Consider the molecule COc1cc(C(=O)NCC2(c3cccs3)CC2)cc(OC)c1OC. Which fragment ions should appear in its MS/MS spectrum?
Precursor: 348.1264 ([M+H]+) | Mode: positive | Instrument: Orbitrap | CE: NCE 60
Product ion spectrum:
195.065 100 C10H11O4+
167.070 18 C9H11O3+
152.046 85 C8H8O3+
139.075 52 C8H11O2+
124.052 44 C7H8O2+
122.036 24 C7H6O2+
109.064 24 C7H9O+
109.010 34 C6H5S+
96.057 22
95.049 27
81.033 28 C5H5O+
79.054 38
